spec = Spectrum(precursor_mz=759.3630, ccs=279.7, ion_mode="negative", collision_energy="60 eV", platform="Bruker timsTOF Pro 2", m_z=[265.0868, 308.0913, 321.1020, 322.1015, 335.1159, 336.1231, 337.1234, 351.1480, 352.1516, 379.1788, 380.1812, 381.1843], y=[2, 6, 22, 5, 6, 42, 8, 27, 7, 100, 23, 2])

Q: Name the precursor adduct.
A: [2M-H]-
Q: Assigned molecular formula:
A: C21H24N4O3
Q: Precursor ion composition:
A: C42H47N8O6-
Q: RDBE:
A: 12
Q: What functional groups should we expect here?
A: amide; methoxy; benzene ring; pyridine
Q: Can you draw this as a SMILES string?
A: COc1cc(C(=O)Nc2ccc3nnc(C4CCC4)n3c2)ccc1OC(C)C
